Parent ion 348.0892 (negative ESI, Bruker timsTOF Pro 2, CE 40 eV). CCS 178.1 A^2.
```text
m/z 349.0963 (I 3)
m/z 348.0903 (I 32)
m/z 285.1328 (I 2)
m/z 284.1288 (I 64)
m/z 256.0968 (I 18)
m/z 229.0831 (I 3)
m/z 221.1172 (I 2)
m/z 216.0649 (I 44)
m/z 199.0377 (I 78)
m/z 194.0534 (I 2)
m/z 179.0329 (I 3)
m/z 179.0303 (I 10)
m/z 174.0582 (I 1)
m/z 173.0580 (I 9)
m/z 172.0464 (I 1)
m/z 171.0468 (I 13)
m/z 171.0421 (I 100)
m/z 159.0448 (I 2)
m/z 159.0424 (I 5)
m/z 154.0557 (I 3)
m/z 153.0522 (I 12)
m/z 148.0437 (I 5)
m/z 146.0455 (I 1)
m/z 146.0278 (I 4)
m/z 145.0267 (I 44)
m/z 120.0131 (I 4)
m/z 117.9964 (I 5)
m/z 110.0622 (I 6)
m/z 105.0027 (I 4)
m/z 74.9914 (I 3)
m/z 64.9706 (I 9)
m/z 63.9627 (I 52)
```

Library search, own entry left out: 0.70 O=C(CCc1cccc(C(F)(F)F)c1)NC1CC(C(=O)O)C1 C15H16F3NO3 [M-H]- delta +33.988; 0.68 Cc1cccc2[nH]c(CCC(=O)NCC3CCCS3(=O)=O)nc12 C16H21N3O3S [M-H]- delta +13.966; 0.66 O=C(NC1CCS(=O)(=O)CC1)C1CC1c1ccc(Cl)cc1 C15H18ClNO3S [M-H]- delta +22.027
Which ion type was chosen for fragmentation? [M-H]-
So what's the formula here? C15H18F3NO3S
Ring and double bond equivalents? 6
Structural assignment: O=C(CCc1cccc(C(F)(F)F)c1)NC1CCS(=O)(=O)CC1
Known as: N-(1,1-dioxo-1lambda6-thian-4-yl)-3-[3-(trifluoromethyl)phenyl]propanamide
